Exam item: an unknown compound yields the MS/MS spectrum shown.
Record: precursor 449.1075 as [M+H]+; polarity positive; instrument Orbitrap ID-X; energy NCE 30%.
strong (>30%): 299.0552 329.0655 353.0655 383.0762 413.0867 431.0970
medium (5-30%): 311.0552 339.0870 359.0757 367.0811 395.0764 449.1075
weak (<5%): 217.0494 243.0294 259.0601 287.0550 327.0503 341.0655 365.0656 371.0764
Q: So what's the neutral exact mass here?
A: 448.1006
Q: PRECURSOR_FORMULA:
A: C21H21O11+
Q: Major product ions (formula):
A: 431.0970 C21H19O10+, 413.0867 C21H17O9+, 353.0655 C19H13O7+, 329.0655 C17H13O7+, 299.0552 C16H11O6+
Q: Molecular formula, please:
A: C21H20O11
Q: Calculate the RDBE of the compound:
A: 12
Q: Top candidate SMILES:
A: O=c1cc(-c2ccc(O)c(O)c2)oc2c(C3OC(CO)C(O)C(O)C3O)c(O)cc(O)c12
Q: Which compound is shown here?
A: Orientin
Q: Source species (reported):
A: Passiflora incarnata, Vitex polygama, Trollius chinensis, among others
